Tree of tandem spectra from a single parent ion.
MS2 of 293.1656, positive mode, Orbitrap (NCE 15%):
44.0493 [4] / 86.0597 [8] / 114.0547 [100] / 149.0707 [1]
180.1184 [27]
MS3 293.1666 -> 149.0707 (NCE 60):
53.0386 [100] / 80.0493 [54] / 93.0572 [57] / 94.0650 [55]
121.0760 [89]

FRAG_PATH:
C16H22FN2O2+ -(C8H13FO)-> C8H9N2O+
adduct	[M+H]+
formula	C16H21FN2O2
smiles	CC(=O)N(C)CC(=O)N1CCCC1Cc1cccc(F)c1
